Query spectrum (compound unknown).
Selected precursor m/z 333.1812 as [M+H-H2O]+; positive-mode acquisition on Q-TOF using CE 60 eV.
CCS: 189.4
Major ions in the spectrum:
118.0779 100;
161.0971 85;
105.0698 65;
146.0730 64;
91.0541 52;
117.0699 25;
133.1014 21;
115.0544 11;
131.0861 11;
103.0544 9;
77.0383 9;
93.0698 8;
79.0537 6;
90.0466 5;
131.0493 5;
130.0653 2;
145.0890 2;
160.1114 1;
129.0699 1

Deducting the [M+H-H2O]+ adduct from the precursor gives 333.1812 + 17.0033 = 350.1845 Da.
44 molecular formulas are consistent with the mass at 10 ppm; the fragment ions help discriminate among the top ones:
C18H26N2O5 +0.9 ppm, 100%
C16H23FN6O2 -6.2 ppm, 100%
C17H27N4O2P -7.6 ppm, 100%
C18H27ClN4O -8.1 ppm, 100%
C14H22N8O3 +8.6 ppm, 100%
Both C18H26N2O5 and C14H22N8O3 account for the product ions equally. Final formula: C18H26N2O5 (+0.9 ppm, RDBE 7).
Main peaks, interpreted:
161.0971 C11H13O+, loss of C7H12N2O3
146.0730 C10H10O+, loss of C8H15N2O3
133.1014 C10H13+, loss of C8H12N2O4
131.0861 C10H11+, loss of C8H14N2O4
118.0779 C9H10+, loss of C9H15N2O4
117.0699 C9H9+, loss of C9H16N2O4
115.0544 C9H7+, loss of C9H18N2O4
79.0537 C6H7+, loss of C12H18N2O4
77.0383 C6H5+, loss of C12H20N2O4; phenyl
Product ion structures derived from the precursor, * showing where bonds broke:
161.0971 *C(=O)c1ccc(C(C)(C)C)cc1
133.1014 *c1ccc(C(C)(C)C)cc1
131.0861 *c1ccc(C(C)(C)C)cc1
79.0537 *c1ccc(*)cc1
This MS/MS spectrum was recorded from CC(NC(=O)c1ccc(C(C)(C)C)cc1)C(=O)NC(C(=O)O)C(C)O, which has the formula C18H26N2O5.
